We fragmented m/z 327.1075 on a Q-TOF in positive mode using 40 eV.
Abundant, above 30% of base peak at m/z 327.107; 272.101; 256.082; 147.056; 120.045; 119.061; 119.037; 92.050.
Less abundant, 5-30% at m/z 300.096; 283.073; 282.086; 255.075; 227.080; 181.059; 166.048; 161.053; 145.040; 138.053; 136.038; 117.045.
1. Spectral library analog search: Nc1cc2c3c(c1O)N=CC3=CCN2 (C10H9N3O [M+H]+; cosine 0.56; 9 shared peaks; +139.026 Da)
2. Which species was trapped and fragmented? [M+H]+
3. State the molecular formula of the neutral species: C14H13F3N4O2
4. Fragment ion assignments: 272.101 C12H13F3N3O+; 147.056 C8H7N2O+; 119.061 C7H7N2+
5. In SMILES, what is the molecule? NC(=O)C1CN(C(=O)c2ccc3cncn3c2)CC1C(F)(F)F
